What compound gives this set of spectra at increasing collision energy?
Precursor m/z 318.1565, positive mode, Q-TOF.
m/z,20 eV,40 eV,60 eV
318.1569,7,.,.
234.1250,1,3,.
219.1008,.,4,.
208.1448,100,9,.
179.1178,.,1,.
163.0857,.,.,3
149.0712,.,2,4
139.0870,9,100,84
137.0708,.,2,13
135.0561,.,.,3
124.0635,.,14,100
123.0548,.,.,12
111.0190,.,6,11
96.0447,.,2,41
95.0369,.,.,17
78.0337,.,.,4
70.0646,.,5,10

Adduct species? [M+H]+
Formula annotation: C15H19N5O3
Deduced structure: CN(C)c1ncccc1OC1CCN(C(=O)Nc2ccon2)C1
Identity: 3-{[2-(dimethylamino)pyridin-3-yl]oxy}-N-(1,2-oxazol-3-yl)pyrrolidine-1-carboxamide
